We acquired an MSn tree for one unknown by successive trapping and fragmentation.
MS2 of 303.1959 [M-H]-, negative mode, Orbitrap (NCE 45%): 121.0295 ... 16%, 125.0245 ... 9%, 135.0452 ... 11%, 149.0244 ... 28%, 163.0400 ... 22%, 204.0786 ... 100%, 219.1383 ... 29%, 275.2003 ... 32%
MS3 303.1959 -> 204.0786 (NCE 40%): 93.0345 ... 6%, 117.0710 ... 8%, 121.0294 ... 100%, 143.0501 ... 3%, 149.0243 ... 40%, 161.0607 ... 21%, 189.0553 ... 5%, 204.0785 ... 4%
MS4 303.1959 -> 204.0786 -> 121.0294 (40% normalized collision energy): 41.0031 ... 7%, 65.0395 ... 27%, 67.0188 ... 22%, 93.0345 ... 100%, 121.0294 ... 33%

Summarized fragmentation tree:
C19H27O3- -(C7H15)-> C12H12O3- -(C5H7O)-> C7H5O2-
Q: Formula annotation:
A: C19H28O3
Q: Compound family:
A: Quinone and hydroquinone lipids
Q: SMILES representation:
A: CCCCCCCc1c(O)cc(CC=C(C)C)c(O)c1C=O
Q: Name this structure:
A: Flavoglaucin
